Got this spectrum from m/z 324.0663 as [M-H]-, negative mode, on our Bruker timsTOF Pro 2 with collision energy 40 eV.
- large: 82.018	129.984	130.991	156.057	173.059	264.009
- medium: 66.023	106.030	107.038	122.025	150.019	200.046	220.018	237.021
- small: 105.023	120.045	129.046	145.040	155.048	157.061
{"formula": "C13H15N3O5S", "smiles": "CCCOc1ccc(C(=O)O)cc1NS(=O)(=O)c1ncc[nH]1", "name": "3-(1H-imidazole-2-sulfonamido)-4-propoxybenzoic acid"}
